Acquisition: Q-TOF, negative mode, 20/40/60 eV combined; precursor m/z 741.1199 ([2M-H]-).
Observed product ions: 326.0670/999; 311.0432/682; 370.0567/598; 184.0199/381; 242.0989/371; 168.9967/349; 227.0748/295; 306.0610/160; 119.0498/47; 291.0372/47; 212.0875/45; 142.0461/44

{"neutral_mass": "371.0639", "formula": "C16H15F2NO5S", "fragments": "370.0567 C16H14F2NO5S-, 168.9967 C7H5O3S-, 142.0461 C7H6F2N-, 119.0498 C8H7O-", "name": "2-{3-[(3,4-difluorophenyl)(methyl)sulfamoyl]-4-methoxyphenyl}acetic acid", "smiles": "c1(N(C)S(=O)(=O)c2cc(CC(=O)O)ccc2OC)ccc(F)c(F)c1"}
